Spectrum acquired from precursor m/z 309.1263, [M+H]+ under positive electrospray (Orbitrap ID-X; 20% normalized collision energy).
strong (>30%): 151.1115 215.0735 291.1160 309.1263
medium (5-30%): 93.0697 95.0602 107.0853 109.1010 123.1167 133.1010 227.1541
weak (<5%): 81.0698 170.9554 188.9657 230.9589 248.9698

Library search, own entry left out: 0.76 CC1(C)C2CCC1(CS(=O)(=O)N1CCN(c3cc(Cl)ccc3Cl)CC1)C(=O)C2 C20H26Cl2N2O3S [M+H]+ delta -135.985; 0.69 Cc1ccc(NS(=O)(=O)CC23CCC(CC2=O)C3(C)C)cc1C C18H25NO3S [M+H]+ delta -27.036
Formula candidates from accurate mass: C15H20N2O3S (-1.4 ppm), C23H16O (-3.5 ppm), C15H18ClFN4 (-4.5 ppm); 21 CHNOPSFCl formulas within 5 ppm
Identify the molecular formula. C15H20N2O3S
Looking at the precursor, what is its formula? C15H21N2O3S+
Q: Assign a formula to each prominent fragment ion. 291.1160 C15H19N2O2S+; 215.0735 C10H15O3S+; 151.1115 C10H15O+; 123.1167 C9H15+; 109.1010 C8H13+; 107.0853 C8H11+; 95.0602 C5H7N2+; 93.0697 C7H9+
Neutral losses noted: H2O (water) to 291.1160
What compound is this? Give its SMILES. CC1(C)C2CCC1(CS(=O)(=O)Nc1ccccn1)C(=O)C2
